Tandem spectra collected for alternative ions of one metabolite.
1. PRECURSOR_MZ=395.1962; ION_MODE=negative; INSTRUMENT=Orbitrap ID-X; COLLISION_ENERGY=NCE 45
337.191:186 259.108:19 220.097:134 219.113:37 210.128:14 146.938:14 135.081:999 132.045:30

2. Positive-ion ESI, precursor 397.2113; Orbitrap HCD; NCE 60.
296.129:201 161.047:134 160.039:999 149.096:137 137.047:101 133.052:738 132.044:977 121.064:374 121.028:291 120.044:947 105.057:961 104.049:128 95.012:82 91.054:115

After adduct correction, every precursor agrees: 396.2035 from 395.1962 as [M-H]-, 396.2040 from 397.2113 as [M+H]+.
Write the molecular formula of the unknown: C23H28N2O4. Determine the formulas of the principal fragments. from the [M+H]+ precursor, 160.039 C9H6NO2+, 133.052 C8H7NO+, 132.044 C8H6NO+, 120.044 C7H6NO+, 105.057 C7H7N+. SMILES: CC(C)c1ccccc1OCC(=O)Nc1ccc(C(=O)NCC2CCCO2)cc1. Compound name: 4-{[(2-isopropylphenoxy)acetyl]amino}-N-(tetrahydro-2-furanylmethyl)benzamide.
